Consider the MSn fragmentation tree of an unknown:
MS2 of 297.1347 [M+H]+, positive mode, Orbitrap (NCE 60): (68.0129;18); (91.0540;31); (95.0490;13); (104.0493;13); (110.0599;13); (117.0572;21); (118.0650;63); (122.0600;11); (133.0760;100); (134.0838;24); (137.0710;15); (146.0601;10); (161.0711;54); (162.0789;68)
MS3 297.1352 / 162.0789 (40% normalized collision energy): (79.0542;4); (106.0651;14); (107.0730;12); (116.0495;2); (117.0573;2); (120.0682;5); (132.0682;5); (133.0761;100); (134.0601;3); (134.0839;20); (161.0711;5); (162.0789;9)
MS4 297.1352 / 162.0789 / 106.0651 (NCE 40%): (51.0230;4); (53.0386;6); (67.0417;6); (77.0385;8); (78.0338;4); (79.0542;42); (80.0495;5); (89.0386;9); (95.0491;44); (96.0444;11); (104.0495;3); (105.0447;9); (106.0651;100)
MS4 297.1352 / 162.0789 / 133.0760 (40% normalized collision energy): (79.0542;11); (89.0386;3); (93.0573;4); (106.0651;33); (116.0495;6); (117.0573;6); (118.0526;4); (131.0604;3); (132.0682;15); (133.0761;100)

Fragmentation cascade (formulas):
C16H17N4O2+, minus C7H7N2O gives C9H10N2O+, minus C2H2NO gives C7H8N+
C16H17N4O2+, minus C7H7N2O gives C9H10N2O+, minus CHO gives C8H9N2+
Formula	C16H16N4O2
Smiles	Cc1cc(N=Nc2ccc3c(c2)CCC(=O)N3)c(N)cc1O
